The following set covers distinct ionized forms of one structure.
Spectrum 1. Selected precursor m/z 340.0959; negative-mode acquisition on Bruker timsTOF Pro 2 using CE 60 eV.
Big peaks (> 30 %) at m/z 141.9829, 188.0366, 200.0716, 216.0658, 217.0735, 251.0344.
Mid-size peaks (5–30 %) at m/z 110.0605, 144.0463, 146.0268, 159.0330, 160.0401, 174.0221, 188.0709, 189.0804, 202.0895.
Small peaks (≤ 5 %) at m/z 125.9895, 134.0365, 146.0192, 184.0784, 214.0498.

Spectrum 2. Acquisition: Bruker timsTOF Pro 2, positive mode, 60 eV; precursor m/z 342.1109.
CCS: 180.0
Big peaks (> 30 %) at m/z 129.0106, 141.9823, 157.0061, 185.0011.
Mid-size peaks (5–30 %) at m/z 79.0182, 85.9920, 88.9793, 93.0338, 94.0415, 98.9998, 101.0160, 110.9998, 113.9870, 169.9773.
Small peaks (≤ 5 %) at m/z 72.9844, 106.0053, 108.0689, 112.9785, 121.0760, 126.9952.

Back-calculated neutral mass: 341.1032 from 340.0959 as [M-H]-; 341.1036 from 342.1109 as [M+H]+.
{"formula": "C16H20ClNO5", "fragments": "from the [M+H]+ precursor, 185.0011 C8H6ClO3+, 157.0061 C7H6ClO2+, 129.0106 C6H6ClO+, 110.9998 C6H4Cl+, 79.0182 C5H3O+", "smiles": "CCOc1c(Cl)cc(C(=O)N2CCCCC2C(=O)O)cc1OC"}
